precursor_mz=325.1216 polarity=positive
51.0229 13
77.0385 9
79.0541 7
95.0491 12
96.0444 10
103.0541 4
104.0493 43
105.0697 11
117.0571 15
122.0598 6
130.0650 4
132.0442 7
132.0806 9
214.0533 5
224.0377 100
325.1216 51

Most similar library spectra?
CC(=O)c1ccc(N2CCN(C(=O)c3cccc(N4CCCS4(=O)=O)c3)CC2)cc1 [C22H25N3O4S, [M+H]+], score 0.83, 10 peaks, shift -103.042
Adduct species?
[M+H]+
From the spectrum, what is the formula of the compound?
C15H20N2O4S
Fragment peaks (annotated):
224.0377 C10H10NO3S+, 117.0571 C8H7N+, 104.0493 C7H6N+, 95.0491 C6H7O+, 51.0229 C4H3+
Do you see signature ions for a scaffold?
77.0385 = phenyl
What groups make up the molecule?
amide, aniline nitrogen, sulfonamide, benzene ring, morpholine
Translate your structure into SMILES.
CC1CN(C(=O)c2cccc(N3CCCS3(=O)=O)c2)CCO1
MS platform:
Orbitrap ID-X, MSn scans merged into one pseudo-MS2
CE:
NCE 15/20/30/40/60 merged
